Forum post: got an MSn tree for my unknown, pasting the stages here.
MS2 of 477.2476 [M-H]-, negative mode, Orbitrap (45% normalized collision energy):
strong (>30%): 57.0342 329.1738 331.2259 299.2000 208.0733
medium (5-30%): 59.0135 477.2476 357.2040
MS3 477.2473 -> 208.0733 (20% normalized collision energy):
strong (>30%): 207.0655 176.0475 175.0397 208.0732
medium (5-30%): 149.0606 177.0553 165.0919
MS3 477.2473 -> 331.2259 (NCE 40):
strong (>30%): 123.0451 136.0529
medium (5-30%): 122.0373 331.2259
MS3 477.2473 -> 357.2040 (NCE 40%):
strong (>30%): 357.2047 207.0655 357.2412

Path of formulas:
C26H37O8- -(C15H25O4)-> C11H12O4-
C26H37O8- -(C5H6O5)-> C21H31O3-
1. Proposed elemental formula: C26H38O8
2. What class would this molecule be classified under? Fatty Acyls / Eicosanoids
3. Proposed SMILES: CC(C)(O)C1CCC2(C)C(CC(=C)C3(C)C(=O)C(C)(O)C(=O)C32C(=O)OC)C1(C)CCC(=O)O
